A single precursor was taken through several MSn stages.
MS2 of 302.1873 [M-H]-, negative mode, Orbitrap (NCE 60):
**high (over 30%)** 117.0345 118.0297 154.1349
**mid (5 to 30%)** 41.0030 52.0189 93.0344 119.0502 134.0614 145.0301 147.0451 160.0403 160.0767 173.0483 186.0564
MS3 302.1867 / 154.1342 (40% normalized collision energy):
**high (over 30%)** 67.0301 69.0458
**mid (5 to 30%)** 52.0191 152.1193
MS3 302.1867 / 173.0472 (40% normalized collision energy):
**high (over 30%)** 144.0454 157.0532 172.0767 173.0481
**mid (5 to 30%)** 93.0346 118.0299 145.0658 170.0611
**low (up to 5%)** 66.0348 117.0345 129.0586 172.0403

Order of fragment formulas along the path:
C17H24N3O2-, minus C7H17N2 gives C10H7NO2-
State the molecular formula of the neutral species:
C17H25N3O2
What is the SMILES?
CN(C)CCCNCCCNc1cc(=O)oc2ccccc12
